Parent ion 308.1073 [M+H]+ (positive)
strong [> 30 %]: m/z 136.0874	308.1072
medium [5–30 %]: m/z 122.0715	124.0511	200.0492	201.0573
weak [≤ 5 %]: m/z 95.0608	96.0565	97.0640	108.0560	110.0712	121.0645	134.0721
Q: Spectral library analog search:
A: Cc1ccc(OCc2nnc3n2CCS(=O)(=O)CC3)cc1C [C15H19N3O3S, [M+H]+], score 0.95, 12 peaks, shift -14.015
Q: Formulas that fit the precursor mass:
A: C14H15ClFN5 (+0.1 ppm), C9H12F3N7O2 (-1.4 ppm), C14H17N3O3S (+3.1 ppm), C8H17ClF3N5O2 (-7.4 ppm), C9H15F2N7OS (-8.7 ppm); 48 CHNOPSFCl formulas within 10 ppm
Q: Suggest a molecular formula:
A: C14H17N3O3S
Q: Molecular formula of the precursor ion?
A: C14H18N3O3S+
Q: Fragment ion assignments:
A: 200.0492 C7H10N3O2S+, 136.0874 C7H10N3+, 124.0511 C5H6N3O+
Q: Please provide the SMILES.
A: Cc1cccc(OCc2nnc3n2CCS(=O)(=O)CC3)c1
Q: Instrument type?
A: Bruker timsTOF Pro 2
Q: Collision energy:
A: 20/40/60 eV combined
Q: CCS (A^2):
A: 174.1
